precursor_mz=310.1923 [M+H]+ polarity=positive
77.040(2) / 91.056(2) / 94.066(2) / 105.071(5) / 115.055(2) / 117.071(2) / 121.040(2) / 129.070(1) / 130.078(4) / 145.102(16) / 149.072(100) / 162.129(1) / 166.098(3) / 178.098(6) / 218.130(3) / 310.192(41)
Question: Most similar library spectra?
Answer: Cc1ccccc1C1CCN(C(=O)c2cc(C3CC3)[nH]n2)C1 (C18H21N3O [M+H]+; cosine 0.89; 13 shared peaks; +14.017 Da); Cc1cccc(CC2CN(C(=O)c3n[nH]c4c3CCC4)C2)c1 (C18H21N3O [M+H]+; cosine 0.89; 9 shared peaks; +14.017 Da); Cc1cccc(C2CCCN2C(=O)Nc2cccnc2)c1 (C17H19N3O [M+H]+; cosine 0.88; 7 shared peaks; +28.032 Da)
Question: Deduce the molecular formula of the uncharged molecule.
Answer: C19H23N3O
Question: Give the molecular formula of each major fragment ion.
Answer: 178.098 C9H12N3O+; 149.072 C8H9N2O+; 145.102 C11H13+; 130.078 C10H10+; 105.071 C8H9+
Question: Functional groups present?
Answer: amide, benzene ring, pyrrolidine, pyrazole
Question: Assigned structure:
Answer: Cc1ccccc1C1CCCN1C(=O)c1[nH]nc2c1CCCC2
Question: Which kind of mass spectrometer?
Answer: Bruker timsTOF Pro 2
Question: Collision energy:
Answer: stepped 20/40/60 eV
Question: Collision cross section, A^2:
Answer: 176.1
